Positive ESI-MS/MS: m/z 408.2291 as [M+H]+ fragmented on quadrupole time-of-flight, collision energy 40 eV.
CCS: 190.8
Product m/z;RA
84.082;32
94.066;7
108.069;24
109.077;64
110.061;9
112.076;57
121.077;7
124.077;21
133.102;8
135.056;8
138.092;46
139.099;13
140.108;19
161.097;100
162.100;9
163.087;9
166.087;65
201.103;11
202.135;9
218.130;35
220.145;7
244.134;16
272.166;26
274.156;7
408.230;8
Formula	C24H29N3O3
Smiles	Cc1ccc(NC(=O)C2CCCN(C(=O)C(C)Oc3ccc4c(c3)CCC4)C2)nc1
